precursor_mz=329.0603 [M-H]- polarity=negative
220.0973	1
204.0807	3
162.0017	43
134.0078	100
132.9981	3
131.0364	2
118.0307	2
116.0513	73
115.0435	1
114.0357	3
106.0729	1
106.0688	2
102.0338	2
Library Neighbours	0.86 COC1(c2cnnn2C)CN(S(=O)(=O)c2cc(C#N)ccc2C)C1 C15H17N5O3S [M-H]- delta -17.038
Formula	C16H14N2O4S
Precursor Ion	C16H13N2O4S-
Fragments	162.0017 C8H4NOS-, 134.0078 C7H4NS-, 116.0513 C8H6N-
Smiles	Cc1ccc(C#N)cc1S(=O)(=O)Nc1cccc(CC(=O)O)c1
Instrument	Bruker timsTOF Pro 2
Collision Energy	60 eV
Ccs	172.7
